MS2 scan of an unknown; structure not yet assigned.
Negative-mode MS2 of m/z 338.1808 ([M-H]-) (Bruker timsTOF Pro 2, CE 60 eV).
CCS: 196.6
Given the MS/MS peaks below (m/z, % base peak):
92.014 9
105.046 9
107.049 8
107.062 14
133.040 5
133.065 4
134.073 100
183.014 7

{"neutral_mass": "339.1871", "precursor_ion": "C16H22F2N5O-", "formula": "C16H23F2N5O", "groups": "tertiary amine, urea, piperazine, pyrimidine", "smiles": "CCC1CN(C(=O)Nc2cnc(C3CC3)nc2)CCN1CC(F)F", "name": "N-(2-cyclopropylpyrimidin-5-yl)-4-(2,2-difluoroethyl)-3-ethylpiperazine-1-carboxamide"}
